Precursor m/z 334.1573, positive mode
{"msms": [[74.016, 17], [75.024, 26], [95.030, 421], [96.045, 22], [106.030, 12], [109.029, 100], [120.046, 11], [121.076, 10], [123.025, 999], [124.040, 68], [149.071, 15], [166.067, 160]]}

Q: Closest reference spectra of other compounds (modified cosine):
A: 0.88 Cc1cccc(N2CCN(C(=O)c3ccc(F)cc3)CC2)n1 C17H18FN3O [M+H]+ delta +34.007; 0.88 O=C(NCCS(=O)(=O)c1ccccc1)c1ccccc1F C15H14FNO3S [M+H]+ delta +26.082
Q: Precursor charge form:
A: [M+H]+
Q: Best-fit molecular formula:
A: C17H20FN3O3
Q: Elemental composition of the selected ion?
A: C17H21FN3O3+
Q: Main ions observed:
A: 166.067 C9H9FNO+; 123.025 C7H4FO+; 95.030 C6H4F+
Q: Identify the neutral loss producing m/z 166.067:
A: C8H12N2O2
Q: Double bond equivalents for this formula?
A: 9
Q: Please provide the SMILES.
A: CN(C)Cc1ccoc1C(=O)NCCNC(=O)c1ccc(F)cc1
Q: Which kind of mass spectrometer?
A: Bruker timsTOF Pro 2
Q: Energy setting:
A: 60 eV
Q: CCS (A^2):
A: 176.0
